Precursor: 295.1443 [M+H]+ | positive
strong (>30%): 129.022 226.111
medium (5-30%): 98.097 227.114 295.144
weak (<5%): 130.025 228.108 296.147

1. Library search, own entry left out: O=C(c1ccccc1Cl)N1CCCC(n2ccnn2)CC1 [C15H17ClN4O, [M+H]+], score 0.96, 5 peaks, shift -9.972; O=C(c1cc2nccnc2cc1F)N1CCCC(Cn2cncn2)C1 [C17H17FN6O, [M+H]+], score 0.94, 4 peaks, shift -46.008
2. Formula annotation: C13H19ClN6
3. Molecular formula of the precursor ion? C13H20ClN6+
4. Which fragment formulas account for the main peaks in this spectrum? 226.111 C11H17ClN3+, 129.022 C5H6ClN2+, 98.097 C6H12N+
5. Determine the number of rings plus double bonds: 7
6. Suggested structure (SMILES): Cn1ncc(Cl)c1CN1CCC(Cn2cncn2)CC1
7. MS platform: Bruker timsTOF Pro 2
8. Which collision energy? 20 eV
9. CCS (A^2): 167.1
